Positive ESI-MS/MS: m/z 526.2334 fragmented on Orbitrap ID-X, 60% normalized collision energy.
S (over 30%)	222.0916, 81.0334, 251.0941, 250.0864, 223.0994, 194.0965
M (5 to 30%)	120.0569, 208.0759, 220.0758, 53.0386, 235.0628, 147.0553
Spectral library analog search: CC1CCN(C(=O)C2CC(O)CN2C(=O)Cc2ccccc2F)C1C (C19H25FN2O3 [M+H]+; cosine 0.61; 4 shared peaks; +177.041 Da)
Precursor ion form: [M+H]+
State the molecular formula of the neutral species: C31H31N3O5
Formula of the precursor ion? C31H32N3O5+
Structure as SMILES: COc1ccc(C2Nc3ccccc3C(=O)N2Cc2ccco2)cc1COc1c(C)cc(NC(C)=O)cc1C
